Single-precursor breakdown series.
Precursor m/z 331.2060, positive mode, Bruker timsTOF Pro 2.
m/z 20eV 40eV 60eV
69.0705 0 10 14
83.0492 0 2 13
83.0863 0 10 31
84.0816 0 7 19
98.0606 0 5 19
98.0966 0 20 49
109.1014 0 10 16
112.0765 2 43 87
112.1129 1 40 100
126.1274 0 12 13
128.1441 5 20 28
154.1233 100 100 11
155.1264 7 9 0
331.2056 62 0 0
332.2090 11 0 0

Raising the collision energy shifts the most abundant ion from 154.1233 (C9H16NO+) to 112.1129 (C7H14N+).
ADDUCT	[M+H]+
FRAGMENTS	154.1233 C9H16NO+, 128.1441 C8H18N+, 126.1274 C8H16N+, 112.1129 C7H14N+, 112.0765 C6H10NO+, 109.1014 C8H13+, 98.0966 C6H12N+, 98.0606 C5H8NO+
FORMULA	C16H30N2O3S
SMILES	CC(C)C1CCN(C(=O)NCCS(=O)(=O)CC2CCC2)CC1
